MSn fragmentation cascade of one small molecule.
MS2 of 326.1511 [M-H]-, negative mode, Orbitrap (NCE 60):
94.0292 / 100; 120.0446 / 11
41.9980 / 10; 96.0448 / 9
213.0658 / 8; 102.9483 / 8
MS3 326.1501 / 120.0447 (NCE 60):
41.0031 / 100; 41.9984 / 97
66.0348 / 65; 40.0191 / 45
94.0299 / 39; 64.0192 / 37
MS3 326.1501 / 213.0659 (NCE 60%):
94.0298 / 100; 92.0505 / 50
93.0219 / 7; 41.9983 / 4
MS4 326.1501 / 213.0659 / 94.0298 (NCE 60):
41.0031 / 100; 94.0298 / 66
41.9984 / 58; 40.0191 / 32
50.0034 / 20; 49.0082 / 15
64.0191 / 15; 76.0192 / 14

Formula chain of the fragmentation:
C18H20N3O3-, minus C11H14N2O2 gives C7H6NO-
C18H20N3O3-, minus C6H11NO gives C12H9N2O2-, minus C7H5NO gives C5H4NO-
Question: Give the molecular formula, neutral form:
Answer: C18H21N3O3
Question: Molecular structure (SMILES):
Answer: O=C(Nc1ccccc1)c1ccc(=O)n(CCN2CCOCC2)c1
Question: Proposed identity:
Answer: 1-[2-(MORPHOLIN-4-YL)ETHYL]-6-OXO-N-PHENYL-1,6-DIHYDROPYRIDINE-3-CARBOXAMIDE
